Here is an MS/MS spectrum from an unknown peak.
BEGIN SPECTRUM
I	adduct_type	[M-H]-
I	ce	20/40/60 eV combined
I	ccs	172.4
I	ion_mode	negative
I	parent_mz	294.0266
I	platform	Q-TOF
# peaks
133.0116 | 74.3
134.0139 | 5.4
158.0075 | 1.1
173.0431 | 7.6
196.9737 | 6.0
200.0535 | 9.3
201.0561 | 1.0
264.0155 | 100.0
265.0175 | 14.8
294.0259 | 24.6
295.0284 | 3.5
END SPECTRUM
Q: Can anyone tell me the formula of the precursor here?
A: C13H12NO3S2-
Q: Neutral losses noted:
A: CH2O (formaldehyde) to 264.0155
Q: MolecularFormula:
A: C13H13NO3S2
Q: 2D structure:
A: O=S(=O)(NC1C2COCC21)c1csc2ccccc12
Q: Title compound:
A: N-[(1R,5S,6R)-3-oxabicyclo[3.1.0]hexan-6-yl]-1-benzothiophene-3-sulfonamide
